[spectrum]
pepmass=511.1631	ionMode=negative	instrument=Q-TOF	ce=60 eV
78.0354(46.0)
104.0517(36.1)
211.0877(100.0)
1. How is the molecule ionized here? [2M-H]-
2. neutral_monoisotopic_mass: 256.0848
3. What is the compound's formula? C14H12N2O3
4. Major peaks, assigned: 211.0877 C13H11N2O-, 104.0517 C7H6N-, 78.0354 C5H4N-
5. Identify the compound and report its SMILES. O=C(NC(C(=O)O)c1ccccc1)c1ccncc1
